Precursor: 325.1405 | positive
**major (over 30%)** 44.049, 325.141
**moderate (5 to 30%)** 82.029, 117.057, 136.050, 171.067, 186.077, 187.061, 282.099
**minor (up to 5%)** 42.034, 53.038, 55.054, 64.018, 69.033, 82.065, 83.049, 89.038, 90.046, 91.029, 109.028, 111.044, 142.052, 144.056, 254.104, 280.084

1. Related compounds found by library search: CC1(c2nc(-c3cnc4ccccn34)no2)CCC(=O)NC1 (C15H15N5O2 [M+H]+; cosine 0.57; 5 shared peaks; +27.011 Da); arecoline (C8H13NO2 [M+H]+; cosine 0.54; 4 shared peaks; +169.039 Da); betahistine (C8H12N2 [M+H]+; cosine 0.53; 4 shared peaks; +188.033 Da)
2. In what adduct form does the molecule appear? [M+H]+
3. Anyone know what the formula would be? C16H16N6O2
4. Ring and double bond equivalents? 12
5. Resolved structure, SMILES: c1cnn(-c2cc(-c3noc(C45CNCC4COC5)n3)ccn2)c1
6. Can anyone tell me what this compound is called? rac-4-{5-[(3aR,6aR)-hexahydro-1H-furo[3,4-c]pyrrol-3a-yl]-1,2,4-oxadiazol-3-yl}-2-(1H-pyrazol-1-yl)pyridine
7. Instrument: Orbitrap ID-X, MSn scans merged into one pseudo-MS2
8. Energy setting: NCE 20/40/45/60 merged
